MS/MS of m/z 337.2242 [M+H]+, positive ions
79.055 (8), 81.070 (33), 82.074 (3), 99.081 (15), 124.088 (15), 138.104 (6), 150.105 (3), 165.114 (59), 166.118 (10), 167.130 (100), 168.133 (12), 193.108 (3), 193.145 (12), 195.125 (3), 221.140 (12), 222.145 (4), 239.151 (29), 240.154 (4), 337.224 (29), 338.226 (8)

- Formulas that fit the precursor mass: C17H28N4O3 (+2.3 ppm), C17H36O2S2 (+3.7 ppm), C14H32N4O3S (-7.7 ppm); 18 CHNOPSFCl formulas within 10 ppm
- Elemental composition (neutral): C17H28N4O3
- Product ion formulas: 167.130 C8H15N4+, 165.114 C8H13N4+, 81.070 C6H9+
- Candidate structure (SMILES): CC(OCC1CCCCO1)C(=O)N1CCn2c(nnc2C(C)C)C1
- Which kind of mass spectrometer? Bruker timsTOF Pro 2
- CE: 40 eV
- CCS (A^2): 177.2
